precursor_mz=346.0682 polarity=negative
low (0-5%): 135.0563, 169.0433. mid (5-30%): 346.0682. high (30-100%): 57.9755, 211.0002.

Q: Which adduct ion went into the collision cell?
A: [M-H]-
Q: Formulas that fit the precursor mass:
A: C16H17N3O2S2 (-2.1 ppm), C16H11F6NO (+2.9 ppm), C14H11F2N7S (-2.9 ppm), C24H13NS (-4.0 ppm), C16H14FN3O3S (+4.3 ppm); 49 CHNOPSFCl formulas within 5 ppm
Q: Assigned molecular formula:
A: C16H17N3O2S2
Q: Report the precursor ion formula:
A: C16H16N3O2S2-
Q: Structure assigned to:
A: 4,5-dimethyl-2-({[(2-methylbenzoyl)amino]carbothioyl}amino)-3-thiophenecarboxamide
Q: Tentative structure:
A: Cc1ccccc1C(=O)NC(=S)Nc1sc(C)c(C)c1C(N)=O
Q: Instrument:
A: Orbitrap ID-X, MSn scans merged into one pseudo-MS2
Q: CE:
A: stepped or merged NCE 15/20/40/60
